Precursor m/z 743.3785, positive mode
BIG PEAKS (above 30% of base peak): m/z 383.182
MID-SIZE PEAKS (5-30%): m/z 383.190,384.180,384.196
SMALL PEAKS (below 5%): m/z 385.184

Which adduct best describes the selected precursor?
[2M+Na]+
Chemical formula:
C22H24N4O
IHD?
13
Which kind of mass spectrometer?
Bruker timsTOF Pro 2
Which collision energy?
20 eV
